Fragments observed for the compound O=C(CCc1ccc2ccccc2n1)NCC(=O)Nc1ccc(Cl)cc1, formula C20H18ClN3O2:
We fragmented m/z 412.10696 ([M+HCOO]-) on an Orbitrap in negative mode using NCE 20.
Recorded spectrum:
abundant (above 30% of base peak) | 366.10068
less abundant (5-30%) | 183.03230; 239.08186
